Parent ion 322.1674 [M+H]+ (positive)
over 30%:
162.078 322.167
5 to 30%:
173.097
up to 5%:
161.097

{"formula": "C18H19N5O", "fragments": "173.097 C12H13O+, 162.078 C7H8N5+", "groups": "methoxy; benzene ring; pyrazole; pyrimidine", "smiles": "COc1cccc(C2=CCN(c3ncnc4c3cnn4C)CC2)c1", "name": "4-(3-methoxyphenyl)-1-{1-methyl-1H-pyrazolo[3,4-d]pyrimidin-4-yl}-1,2,3,6-tetrahydropyridine", "instrument": "Bruker timsTOF Pro 2", "collision_energy": "20 eV", "ccs": "182.7"}
